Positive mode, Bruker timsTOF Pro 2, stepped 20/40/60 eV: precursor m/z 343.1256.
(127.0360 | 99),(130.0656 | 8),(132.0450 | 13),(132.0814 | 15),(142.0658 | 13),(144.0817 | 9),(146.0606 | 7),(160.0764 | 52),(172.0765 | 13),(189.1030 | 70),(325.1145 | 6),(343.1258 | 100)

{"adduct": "[M+H]+", "candidate_formulas": "C19H16F2N2O2 (+1.0 ppm), C16H17F3N2O3 (-2.3 ppm), C17H21F2O3P (-3.8 ppm), C12H13F3N8O (+5.5 ppm), C12H19N6O4P (-6.5 ppm); 77 CHNOPSFCl formulas within 10 ppm", "formula": "C19H16F2N2O2", "fragments": "325.1145 C19H15F2N2O+; 130.0656 C9H8N+; 127.0360 C7H5F2+", "name": "1'-[2-(2,5-difluorophenyl)acetyl]-1,2-dihydrospiro[indole-3,3'-pyrrolidin]-2-one", "smiles": "c1ccc2c(c1)NC(=O)C21CCN(C(=O)Cc2cc(F)ccc2F)C1"}
